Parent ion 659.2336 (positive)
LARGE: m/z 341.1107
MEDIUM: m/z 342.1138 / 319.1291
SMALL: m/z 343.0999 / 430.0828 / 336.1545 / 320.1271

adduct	[2M+Na]+
formula	C16H18N2O5
instrument	Bruker timsTOF Pro 2
collision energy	20 eV
ccs	239.6
